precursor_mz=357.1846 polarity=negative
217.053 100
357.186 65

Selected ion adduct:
[M-H]-
Best-fit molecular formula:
C18H23FN6O
Tentative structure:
CN1CCC2(CCN(C(=O)NCc3nc(-c4ccc(F)cc4)n[nH]3)C2)C1
Which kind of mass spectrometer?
Bruker timsTOF Pro 2
Energy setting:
20 eV
CCS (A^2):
196.8
